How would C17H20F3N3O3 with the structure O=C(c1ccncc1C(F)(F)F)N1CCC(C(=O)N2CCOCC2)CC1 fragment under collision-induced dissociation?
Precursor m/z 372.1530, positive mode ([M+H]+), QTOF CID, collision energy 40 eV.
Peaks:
strong (>30%): 148.038 [C6H5F3N+]
medium (5-30%): 82.066 [C5H8N+] 174.017 [C7H3F3NO+] 197.129 372.154 [C17H21F3N3O3+]
weak (<5%): 88.076 [C4H10NO+] 182.118 183.037 237.084 257.090 [C12H12F3N2O+] 304.146
CCS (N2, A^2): 185.1
